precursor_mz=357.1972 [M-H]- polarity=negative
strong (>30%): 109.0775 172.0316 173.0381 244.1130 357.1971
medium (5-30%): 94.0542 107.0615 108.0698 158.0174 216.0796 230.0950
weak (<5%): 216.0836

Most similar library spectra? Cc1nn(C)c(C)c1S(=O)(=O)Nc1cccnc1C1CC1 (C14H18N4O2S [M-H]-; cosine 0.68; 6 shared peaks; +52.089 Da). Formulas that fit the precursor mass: C13H31FN4O4S (-1.5 ppm), C16H30N4O3S (+1.7 ppm), C19H32FO3P (-7.9 ppm), C14H29F3N4OS (+8.5 ppm); 40 CHNOPSFCl formulas within 10 ppm. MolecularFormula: C16H30N4O3S. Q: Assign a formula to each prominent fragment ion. 244.1130 C10H18N3O2S-, 216.0796 C8H14N3O2S-, 173.0381 C6H9N2O2S-, 109.0775 C6H9N2-, 108.0698 C6H8N2-. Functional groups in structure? amide; sulfonamide; pyrazole. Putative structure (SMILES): CCN(CC)S(=O)(=O)c1c(C)nn(CC(=O)NC(C)(C)CC)c1C. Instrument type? Bruker timsTOF Pro 2. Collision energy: stepped 20/40/60 eV. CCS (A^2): 184.3.
